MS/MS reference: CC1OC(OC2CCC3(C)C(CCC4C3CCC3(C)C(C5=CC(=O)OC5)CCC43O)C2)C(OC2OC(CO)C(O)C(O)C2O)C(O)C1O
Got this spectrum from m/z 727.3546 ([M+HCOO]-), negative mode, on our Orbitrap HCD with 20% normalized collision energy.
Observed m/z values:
m/e,RA
71.0133,10
101.0239,16
113.0238,10
161.0448,31
519.2941,28
681.3471,100
